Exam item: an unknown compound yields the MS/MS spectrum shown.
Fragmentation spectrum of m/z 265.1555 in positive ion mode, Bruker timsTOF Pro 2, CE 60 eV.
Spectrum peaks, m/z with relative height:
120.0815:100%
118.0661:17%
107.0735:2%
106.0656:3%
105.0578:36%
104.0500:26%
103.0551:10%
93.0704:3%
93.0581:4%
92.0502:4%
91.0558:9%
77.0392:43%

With [M+H]+ as the ion type, we get M = 265.1555 - 1.0073 = 264.1482.
Neutral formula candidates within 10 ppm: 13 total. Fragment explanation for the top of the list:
C11H21FN2O4 -1.2 ppm, 4%
C14H20N2O3 +3.1 ppm, 96%
C12H17FN6 -6.2 ppm, 96%
C8H21N6O2P +7.1 ppm, 21%
C7H17FN8O2 +9.0 ppm, 70%
Fragments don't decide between C14H20N2O3 and C12H17FN6 here. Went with C14H20N2O3 (+3.1 ppm, RDBE 6).
Assigned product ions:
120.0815 C8H10N+, loss of C6H11NO3
118.0661 C8H8N+, loss of C6H13NO3
105.0578 C7H7N+, loss of C7H14NO3
104.0500 C7H6N+, loss of C7H15NO3
103.0551 C8H7+, loss of C6H14N2O3
91.0558 C7H7+, loss of C7H14N2O3
77.0392 C6H5+, loss of C8H16N2O3; phenyl
Substructures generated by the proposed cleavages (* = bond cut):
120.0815 *CN(C)c1ccccc1
118.0661 *CN(C)c1ccccc1
105.0578 *N(C)c1ccccc1
104.0500 *N(C)c1ccccc1
The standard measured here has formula C14H20N2O3 and structure CN(CC(=O)N1CC(O)CC1CO)c1ccccc1.
